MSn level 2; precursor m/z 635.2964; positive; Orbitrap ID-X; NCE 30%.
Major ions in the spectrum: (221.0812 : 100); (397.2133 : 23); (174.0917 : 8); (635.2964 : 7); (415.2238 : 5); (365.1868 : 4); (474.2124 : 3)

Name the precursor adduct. [M+H]+. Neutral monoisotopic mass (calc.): 634.2890. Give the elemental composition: C35H42N2O9. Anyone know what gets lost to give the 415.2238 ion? C12H12O4. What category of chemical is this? Yohimbine alkaloids. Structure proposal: COC(=O)C1C2CC3c4[nH]c5cc(OC)ccc5c4CCN3CC2CC(OC(=O)C=Cc2cc(OC)c(OC)c(OC)c2)C1OC. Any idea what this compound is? rescinnamine.
